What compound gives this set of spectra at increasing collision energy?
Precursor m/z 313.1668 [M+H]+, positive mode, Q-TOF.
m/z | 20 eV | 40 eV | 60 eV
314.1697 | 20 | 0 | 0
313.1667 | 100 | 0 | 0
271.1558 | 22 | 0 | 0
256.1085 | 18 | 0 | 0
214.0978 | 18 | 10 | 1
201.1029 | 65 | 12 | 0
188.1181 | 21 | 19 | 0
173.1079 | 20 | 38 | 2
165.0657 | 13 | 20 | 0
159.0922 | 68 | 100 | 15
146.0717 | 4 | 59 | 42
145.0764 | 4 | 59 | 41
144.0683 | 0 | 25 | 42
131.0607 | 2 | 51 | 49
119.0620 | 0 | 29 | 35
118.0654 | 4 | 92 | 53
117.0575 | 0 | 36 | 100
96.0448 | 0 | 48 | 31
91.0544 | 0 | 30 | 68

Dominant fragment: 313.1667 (C17H21N4O2+) at low energy, 117.0575 (C8H7N+) at high energy.
Q: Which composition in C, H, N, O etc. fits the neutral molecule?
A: C17H20N4O2
Q: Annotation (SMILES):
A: Cc1cc(CNC2CC(=O)N(C3CC3)C2c2cccnc2)no1
